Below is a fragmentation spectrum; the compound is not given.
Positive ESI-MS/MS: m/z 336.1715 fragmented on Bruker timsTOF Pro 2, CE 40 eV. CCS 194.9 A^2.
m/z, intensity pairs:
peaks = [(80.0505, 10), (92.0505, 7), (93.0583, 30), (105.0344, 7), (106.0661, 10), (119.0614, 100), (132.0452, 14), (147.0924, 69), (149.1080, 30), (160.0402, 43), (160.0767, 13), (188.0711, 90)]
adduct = [M+H]+
formula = C20H21N3O2
smiles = CCOc1ccc2cc(C(=O)N(Cc3ccncc3)C3CC3)[nH]c2c1
name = N-cyclopropyl-6-ethoxy-N-[(pyridin-4-yl)methyl]-1H-indole-2-carboxamide
